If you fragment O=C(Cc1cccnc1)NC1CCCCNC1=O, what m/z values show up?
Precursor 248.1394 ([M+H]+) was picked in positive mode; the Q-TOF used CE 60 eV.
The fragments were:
(65.039 0.20)
(82.065 0.03)
(84.081 0.90)
(92.050 1.00)
(93.057 0.42)
(120.045 0.65)
